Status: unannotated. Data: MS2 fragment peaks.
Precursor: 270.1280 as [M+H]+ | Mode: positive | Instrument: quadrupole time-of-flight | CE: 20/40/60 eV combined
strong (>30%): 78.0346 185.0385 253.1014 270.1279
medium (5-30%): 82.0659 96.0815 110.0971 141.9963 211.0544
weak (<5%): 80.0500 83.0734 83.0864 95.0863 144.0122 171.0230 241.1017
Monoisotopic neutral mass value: 269.1198
What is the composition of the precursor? C12H20N3O2S+
Assigned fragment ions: 253.1014 C12H17N2O2S+; 185.0385 C7H9N2O2S+; 141.9963 C5H4NO2S+; 110.0971 C7H12N+; 78.0346 C5H4N+
Fragment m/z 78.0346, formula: C5H4N+
What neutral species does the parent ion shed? H3N (ammonia) to 253.1014
Proposed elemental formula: C12H19N3O2S
Rings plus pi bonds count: 5
Which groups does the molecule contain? primary amine; sulfonamide; pyridine; piperidine
Assigned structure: CC(N)C1CCCN(S(=O)(=O)c2cccnc2)C1
